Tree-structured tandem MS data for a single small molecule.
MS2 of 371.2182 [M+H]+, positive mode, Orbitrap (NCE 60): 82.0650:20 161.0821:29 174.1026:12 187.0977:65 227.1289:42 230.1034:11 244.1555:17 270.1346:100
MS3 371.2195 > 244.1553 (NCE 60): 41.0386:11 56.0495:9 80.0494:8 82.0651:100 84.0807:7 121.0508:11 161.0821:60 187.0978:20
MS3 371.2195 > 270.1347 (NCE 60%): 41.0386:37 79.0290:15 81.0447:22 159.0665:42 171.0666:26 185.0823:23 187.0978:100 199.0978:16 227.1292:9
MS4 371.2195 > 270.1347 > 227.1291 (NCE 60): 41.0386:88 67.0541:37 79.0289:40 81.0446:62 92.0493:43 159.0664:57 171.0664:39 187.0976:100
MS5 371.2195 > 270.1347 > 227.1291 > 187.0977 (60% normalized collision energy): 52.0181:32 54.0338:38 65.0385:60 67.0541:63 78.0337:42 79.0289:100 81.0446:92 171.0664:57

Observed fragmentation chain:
C19H27N6O2+ -(C6H9NO2)-> C13H18N5+
C19H27N6O2+ -(C5H11NO)-> C14H16N5O+ -(CHNO)-> C13H15N4+ -(C3H4)-> C10H11N4+
Q: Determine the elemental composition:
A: C19H26N6O2
Q: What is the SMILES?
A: O=C(NC1CCOCC1)N1CCC(c2nnc3ccc(C4CC4)nn23)CC1
Q: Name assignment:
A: 4-{6-cyclopropyl-[1,2,4]triazolo[4,3-b]pyridazin-3-yl}-N-(oxan-4-yl)piperidine-1-carboxamide
